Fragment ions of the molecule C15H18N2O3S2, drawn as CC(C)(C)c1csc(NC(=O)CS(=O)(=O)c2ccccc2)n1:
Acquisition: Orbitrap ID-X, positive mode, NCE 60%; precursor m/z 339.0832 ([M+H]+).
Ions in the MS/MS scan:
strong (>30%): 156.072 157.079 183.059
medium (5-30%): 77.039 95.049 105.045 141.001 141.048 142.056 155.076
weak (<5%): 101.017 125.005
